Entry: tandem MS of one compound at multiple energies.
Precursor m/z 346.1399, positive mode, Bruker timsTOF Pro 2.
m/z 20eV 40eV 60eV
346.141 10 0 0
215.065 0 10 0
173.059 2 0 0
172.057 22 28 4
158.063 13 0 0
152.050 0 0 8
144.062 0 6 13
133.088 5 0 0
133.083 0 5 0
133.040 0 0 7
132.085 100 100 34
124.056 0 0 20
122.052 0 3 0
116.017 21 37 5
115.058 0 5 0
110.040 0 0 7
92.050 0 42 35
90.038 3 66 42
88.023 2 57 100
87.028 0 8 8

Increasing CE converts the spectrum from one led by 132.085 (C6H14NS+) to one led by 88.023 (C3H6NS+).
1. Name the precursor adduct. [M+H]+
2. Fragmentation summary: 172.057 C8H8F2NO+; 158.063 C7H12NOS+; 144.062 C7H8F2N+; 132.085 C6H14NS+; 124.056 C7H7FN+; 92.050 C6H6N+; 90.038 C3H8NS+; 88.023 C3H6NS+
3. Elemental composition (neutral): C15H21F2N3O2S
4. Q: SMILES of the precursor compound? CC1CCN(C(=O)NCc2cccnc2OCC(F)F)CCS1
